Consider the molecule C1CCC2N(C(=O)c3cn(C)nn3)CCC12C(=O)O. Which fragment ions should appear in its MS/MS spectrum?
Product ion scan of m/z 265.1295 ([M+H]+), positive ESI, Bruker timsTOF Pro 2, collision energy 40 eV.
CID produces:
77.039   189 [C6H5+]; 82.030   205 [C4H4NO+]; 84.045   999 [C4H6NO+]; 91.055   340 [C7H7+]; 93.071   287 [C7H9+]; 105.070   145 [C8H9+]; 108.081   476 [C7H10N+]; 110.097   189 [C7H12N+]; 120.081   315 [C8H10N+]; 122.097   214 [C8H12N+]; 132.081   222; 134.098   267; 135.105   578; 136.077   147 [C8H10NO+]; 191.119   153; 196.097   233
CCS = 158.3
